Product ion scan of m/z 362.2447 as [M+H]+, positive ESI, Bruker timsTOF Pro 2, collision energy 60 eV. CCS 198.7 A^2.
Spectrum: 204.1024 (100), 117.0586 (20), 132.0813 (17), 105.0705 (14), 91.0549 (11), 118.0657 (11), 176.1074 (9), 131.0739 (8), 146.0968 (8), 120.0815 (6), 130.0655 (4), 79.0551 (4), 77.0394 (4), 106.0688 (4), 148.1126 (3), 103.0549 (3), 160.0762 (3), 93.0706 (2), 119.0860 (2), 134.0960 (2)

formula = C20H31N3O3
smiles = COCCN1CCC(NC(=O)c2ccc(N3CCOCC3)c(C)c2)CC1
